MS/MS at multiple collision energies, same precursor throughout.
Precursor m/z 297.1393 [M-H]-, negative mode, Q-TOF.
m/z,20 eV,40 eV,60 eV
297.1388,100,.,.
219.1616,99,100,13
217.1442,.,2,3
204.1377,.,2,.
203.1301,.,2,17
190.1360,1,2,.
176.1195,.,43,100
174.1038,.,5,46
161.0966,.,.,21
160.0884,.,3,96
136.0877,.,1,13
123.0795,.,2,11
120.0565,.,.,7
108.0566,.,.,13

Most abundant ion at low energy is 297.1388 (C13H21N4O2S-); at high energy it is 176.1195 (C10H14N3-).
What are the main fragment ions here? 219.1616 C12H19N4-, 203.1301 C11H15N4-, 176.1195 C10H14N3-, 174.1038 C10H12N3-, 160.0884 C9H10N3-, 136.0877 C7H10N3-, 108.0566 C5H6N3-. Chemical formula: C13H22N4O2S. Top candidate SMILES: CC(C)c1n[nH]c(C2CN(S(C)(=O)=O)CC2C2CC2)n1.
